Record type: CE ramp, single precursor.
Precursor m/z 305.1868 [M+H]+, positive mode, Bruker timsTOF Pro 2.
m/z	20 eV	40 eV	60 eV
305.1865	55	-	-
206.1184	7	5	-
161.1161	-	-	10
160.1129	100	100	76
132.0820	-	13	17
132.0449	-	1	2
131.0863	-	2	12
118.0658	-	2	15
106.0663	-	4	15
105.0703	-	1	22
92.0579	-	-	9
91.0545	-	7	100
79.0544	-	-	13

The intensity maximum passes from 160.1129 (C11H14N+) at low energy to 91.0545 (C7H7+) at high energy.
Q: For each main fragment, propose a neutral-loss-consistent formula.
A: 160.1129 C11H14N+; 132.0820 C9H10N+; 131.0863 C10H11+; 118.0658 C8H8N+; 106.0663 C7H8N+; 91.0545 C7H7+; 79.0544 C6H7+
Q: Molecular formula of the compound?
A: C17H24N2O3
Q: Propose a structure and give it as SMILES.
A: COC(=O)CC(C)NC(=O)C(c1ccccc1)N1CCCC1
